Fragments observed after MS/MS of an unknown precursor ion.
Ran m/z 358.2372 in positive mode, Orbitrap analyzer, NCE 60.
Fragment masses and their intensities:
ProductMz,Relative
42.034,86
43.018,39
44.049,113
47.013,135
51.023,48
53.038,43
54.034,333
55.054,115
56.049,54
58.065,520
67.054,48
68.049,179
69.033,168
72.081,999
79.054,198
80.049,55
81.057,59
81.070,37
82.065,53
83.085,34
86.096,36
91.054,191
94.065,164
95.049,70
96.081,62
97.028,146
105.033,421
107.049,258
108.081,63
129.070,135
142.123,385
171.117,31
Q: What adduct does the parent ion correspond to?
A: [M+H]+
Q: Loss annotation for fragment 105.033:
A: C15H27NO2
Q: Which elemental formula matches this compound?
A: C22H31NO3
Q: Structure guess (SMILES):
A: CCN(CC)CC#CCOC(=O)C(O)(c1ccccc1)C1CCCCC1
Q: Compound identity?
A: oxybutynin
